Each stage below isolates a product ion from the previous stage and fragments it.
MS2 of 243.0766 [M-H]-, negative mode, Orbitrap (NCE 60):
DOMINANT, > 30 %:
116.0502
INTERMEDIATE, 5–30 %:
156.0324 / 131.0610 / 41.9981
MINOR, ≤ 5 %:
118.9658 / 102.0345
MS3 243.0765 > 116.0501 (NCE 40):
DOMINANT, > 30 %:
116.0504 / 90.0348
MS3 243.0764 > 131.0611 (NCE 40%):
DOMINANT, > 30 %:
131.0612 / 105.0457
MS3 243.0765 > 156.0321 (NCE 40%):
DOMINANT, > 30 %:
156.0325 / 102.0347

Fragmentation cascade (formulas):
C13H11N2O3- -(C5H5NO3)-> C8H6N-
C13H11N2O3- -(C5H4O3)-> C8H7N2-
C13H11N2O3- -(C4H7O2)-> C9H4N2O-
{"formula": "C13H12N2O3", "smiles": "C1CC(=O)N(Cc2cccc(C#N)c2)C1C(=O)O"}
